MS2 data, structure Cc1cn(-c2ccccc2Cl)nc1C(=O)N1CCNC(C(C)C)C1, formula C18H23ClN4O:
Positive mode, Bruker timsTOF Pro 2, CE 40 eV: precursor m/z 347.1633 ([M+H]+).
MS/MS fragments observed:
# m/e	int	assignment
155.0612	6	C10H7N2+
218.0485	25	C11H9ClN3+
219.0326	100	C11H8ClN2O+
262.0753	18	C13H13ClN3O+
